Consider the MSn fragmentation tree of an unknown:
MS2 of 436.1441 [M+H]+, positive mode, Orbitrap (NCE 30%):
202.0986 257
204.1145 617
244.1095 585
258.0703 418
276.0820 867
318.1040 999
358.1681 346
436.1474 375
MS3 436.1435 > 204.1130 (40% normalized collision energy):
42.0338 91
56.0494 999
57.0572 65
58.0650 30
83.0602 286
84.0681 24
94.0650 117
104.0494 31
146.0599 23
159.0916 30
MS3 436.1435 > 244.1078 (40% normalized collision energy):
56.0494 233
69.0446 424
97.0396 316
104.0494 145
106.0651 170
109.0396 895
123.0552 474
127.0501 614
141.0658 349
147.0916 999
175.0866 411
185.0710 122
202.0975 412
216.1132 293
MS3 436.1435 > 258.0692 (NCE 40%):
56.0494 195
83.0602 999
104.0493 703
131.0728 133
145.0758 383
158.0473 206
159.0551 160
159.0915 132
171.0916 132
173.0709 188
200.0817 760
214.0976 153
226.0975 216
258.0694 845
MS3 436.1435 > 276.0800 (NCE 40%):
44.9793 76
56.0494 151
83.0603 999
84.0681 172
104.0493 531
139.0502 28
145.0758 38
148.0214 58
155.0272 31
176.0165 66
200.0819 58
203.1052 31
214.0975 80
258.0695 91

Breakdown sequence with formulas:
C22H22N5O3S+ -(C11H8N2O2S)-> C11H14N3O+
C22H22N5O3S+ -(C9H8N2OS)-> C13H14N3O2+
C22H22N5O3S+ -(C9H10N2O2)-> C13H12N3OS+
C22H22N5O3S+ -(C9H8N2O)-> C13H14N3O2S+
FORMULA	C22H21N5O3S
SMILES	Cc1c(NC(=O)CSc2nnc(Cc3ccccc3)o2)c(=O)n(-c2ccccc2)n1C
